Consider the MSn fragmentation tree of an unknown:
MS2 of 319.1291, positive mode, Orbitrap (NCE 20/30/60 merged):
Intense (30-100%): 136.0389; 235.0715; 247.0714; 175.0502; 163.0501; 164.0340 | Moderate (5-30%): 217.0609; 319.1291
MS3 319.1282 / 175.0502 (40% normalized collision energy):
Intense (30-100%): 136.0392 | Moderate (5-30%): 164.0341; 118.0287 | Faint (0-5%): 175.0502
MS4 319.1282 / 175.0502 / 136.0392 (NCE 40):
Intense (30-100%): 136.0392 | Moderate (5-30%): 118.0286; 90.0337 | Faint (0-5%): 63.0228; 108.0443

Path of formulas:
C16H19N2O5+, minus C7H12O3 gives C9H7N2O2+, minus C2HN gives C7H6NO2+
Adduct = [M+H]+
Formula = C16H18N2O5
Smiles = O=C(O)CCN(C(=O)c1nccc2occc12)C1CCOCC1
